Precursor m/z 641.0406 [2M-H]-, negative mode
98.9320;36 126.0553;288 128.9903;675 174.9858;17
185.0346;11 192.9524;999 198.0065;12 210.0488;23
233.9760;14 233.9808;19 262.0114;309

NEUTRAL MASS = 321.0238
FORMULA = C12H13ClFNO4S
FRAGMENTS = 262.0114 C10H10ClFNO2S-, 126.0553 C6H8NO2-
GROUPS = carboxylic acid; sulfonamide; benzene ring; aryl fluoride; aryl chloride
SMILES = O=C(O)CN(C1CCC1)S(=O)(=O)c1ccc(F)cc1Cl
NAME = 2-(N-cyclobutyl-2-chloro-4-fluorobenzenesulfonamido)acetic acid
INSTRUMENT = Bruker timsTOF Pro 2
COLLISION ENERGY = 60 eV
CCS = 229.0
